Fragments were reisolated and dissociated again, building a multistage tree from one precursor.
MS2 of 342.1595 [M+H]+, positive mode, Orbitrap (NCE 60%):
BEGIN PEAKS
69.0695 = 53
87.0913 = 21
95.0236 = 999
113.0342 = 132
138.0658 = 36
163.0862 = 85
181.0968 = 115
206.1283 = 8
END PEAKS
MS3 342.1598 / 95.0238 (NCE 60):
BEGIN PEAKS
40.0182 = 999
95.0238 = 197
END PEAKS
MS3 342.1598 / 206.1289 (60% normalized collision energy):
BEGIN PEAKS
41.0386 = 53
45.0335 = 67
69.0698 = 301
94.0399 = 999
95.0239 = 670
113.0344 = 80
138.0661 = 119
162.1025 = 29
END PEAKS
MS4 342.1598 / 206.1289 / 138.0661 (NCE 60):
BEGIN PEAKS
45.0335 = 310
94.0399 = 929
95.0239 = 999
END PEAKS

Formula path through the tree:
C14H24N5O3S+, minus C10H21N3O2S gives C4H3N2O+
C14H24N5O3S+, minus C3H8N2O2S gives C11H16N3O+, minus C5H8 gives C6H8N3O+
1. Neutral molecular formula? C14H23N5O3S
2. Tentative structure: CNS(=O)(=O)N1CCN(C(=O)c2ccn(C3CCCC3)n2)CC1
